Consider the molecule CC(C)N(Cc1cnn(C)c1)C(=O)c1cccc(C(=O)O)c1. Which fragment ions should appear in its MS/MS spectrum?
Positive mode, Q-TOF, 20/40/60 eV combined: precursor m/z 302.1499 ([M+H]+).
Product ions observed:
msms <- data.frame(mz = c(77.040, 95.061, 105.034, 109.041, 121.029, 133.029, 148.040, 149.024, 185.072, 199.087, 213.067, 220.097, 284.140, 302.150),
  intensity = c(52, 787, 120, 101, 117, 599, 29, 368, 23, 36, 308, 20, 905, 999))
